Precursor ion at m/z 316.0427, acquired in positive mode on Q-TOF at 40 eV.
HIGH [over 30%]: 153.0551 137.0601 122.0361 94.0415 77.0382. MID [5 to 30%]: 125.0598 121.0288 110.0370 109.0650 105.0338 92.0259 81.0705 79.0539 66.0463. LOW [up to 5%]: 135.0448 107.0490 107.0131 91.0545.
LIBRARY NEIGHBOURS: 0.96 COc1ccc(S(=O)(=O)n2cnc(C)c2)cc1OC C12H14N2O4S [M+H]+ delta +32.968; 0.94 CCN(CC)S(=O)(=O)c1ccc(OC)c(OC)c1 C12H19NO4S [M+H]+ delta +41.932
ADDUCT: [M+H]+
CANDIDATE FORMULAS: C11H13N3O4S2 (+2.1 ppm), C7H12F2N5O3PS (-3.9 ppm), C8H12ClF2N5O2S (-4.5 ppm); 72 CHNOPSFCl formulas within 10 ppm
FORMULA: C11H13N3O4S2
GROUPS: methoxy; sulfonamide; benzene ring
SMILES: COc1ccc(S(=O)(=O)Nc2nnc(C)s2)cc1OC
